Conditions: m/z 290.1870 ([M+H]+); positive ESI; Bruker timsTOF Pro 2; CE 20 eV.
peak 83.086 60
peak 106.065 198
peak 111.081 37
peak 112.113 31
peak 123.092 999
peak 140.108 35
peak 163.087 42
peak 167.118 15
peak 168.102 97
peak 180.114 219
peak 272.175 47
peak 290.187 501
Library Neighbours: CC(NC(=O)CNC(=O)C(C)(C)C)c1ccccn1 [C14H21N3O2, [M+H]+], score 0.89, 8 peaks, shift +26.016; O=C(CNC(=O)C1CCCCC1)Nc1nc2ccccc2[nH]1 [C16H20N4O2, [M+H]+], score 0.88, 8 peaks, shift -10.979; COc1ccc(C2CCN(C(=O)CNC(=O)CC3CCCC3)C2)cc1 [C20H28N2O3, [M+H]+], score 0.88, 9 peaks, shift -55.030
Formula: C16H23N3O2
Neutral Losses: H2O (water) to 272.175
Rdbe: 7
Smiles: CC(NC(=O)CNC(=O)C1CCCCC1)c1ccccn1
